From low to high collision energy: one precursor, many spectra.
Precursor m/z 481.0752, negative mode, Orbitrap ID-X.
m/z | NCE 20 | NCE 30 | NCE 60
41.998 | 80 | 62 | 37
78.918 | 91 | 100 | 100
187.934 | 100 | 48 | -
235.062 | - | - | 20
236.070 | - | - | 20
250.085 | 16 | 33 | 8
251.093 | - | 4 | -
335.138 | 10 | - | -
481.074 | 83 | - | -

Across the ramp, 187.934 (C5H3BrNO2-) is the base peak at the low end and 78.918 (Br-) at the high end.
adduct: [M-H]-
fragments: 250.085 C16H12NO2-; 236.070 C15H10NO2-; 235.062 C15H9NO2-; 187.934 C5H3BrNO2-; 78.918 Br-; 41.998 CNO-
formula: C24H23BrN2O4
smiles: CCOc1ccc(C(CNC(=O)c2ccc(Br)o2)c2c[nH]c3ccccc23)cc1OC
